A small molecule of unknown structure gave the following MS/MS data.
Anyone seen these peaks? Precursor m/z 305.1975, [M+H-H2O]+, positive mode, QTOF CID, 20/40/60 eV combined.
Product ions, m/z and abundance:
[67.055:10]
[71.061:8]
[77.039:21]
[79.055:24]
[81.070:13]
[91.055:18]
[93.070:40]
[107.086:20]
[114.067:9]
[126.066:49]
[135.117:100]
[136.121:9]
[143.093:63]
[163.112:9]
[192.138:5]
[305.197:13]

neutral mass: 322.2005
precursor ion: C16H25N4O2+
fragments: 143.093 C5H11N4O+; 135.117 C10H15+; 126.066 C5H8N3O+; 107.086 C8H11+; 93.070 C7H9+; 91.055 C7H7+; 79.055 C6H7+; 77.039 C6H5+
formula: C16H26N4O3
rdbe: 6
groups: amide; alcohol; aniline nitrogen
smiles: N(C)(C)c1noc(CNC(=O)C2CC(O)(C3CCCCC3)C2)n1
